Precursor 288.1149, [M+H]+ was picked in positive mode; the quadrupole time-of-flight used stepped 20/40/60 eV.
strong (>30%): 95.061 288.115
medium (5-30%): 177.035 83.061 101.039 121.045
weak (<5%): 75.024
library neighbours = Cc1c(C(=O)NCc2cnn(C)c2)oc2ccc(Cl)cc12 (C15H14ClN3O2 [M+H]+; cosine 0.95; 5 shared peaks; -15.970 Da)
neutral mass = 287.1070
formula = C15H14FN3O2
smiles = Cc1c(C(=O)NCc2cnn(C)c2)oc2c(F)cccc12
name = 7-fluoro-3-methyl-N-[(1-methyl-1H-pyrazol-4-yl)methyl]-1-benzofuran-2-carboxamide
